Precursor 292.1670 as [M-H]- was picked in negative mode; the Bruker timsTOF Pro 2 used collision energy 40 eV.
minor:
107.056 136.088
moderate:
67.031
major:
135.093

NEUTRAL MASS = 293.1739
FORMULA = C15H23N3O3
RDBE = 6
SMILES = CC(C)CC(NC(=O)c1ccn(C2CCCC2)n1)C(=O)O
NAME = 2-[(1-cyclopentyl-1H-pyrazol-3-yl)formamido]-4-methylpentanoic acid
